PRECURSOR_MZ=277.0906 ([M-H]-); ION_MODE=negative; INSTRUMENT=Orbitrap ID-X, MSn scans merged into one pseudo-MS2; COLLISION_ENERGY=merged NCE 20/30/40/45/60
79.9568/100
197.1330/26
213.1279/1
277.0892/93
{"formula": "C15H18O3S", "neutral_losses": "O3S (sulfur trioxide) to 197.1330", "name": "Gualenic acid", "smiles": "Cc1cc(S(=O)(=O)O)c2c(C)ccc(C(C)C)cc1-2"}
